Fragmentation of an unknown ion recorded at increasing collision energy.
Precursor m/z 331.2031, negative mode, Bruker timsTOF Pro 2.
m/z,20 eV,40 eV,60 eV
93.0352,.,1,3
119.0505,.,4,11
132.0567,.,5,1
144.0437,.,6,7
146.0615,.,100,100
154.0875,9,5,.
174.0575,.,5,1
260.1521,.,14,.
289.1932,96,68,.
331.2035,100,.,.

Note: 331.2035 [C19H27N2O3-] is the top peak at low CE, replaced by 146.0615 [C9H8NO-] once the energy is high.
State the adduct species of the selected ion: [M-H]-
Which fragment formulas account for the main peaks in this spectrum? 289.1932 C17H25N2O2-, 260.1521 C15H20N2O2-, 146.0615 C9H8NO-, 119.0505 C8H7O-
Elemental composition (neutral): C19H28N2O3
SMILES: CCOc1ccc(C2CC2NC(=O)C(NC(C)=O)C(C)(C)C)cc1
